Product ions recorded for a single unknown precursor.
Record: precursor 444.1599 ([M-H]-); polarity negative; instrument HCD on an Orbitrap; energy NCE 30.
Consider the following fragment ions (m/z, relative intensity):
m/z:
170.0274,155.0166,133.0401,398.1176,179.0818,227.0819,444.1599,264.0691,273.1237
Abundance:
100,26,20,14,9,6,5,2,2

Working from [M-H]-: M = 444.1599 + 1.0073 = 445.1672 Da.
Mass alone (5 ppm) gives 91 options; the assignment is C22H27N3O5S, error +0.1 ppm, RDBE 11.
Assign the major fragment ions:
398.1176 C20H20N3O4S-, loss of ethanol (C2H6O)
227.0819 C13H11N2O2-, loss of C9H15NO3S
179.0818 C9H11N2O2-, loss of C13H15NO3S
170.0274 C7H8NO2S-, loss of C15H18N2O3
155.0166 C7H7O2S-, loss of C15H19N3O3
133.0401 C7H5N2O-, loss of C15H21NO4S
Substructures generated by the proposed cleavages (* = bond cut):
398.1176 *C(=O)Nc1ccc(NC(=O)C2CCN(S(=O)(=O)c3ccc(C)cc3)CC2)cc1
179.0818 *Nc1ccc(NC(=O)OCC)cc1
170.0274 *N(*)S(=O)(=O)c1ccc(C)cc1
155.0166 *S(=O)(=O)c1ccc(C)cc1
What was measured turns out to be CCOC(=O)Nc1ccc(NC(=O)C2CCN(S(=O)(=O)c3ccc(C)cc3)CC2)cc1, i.e. C22H27N3O5S.
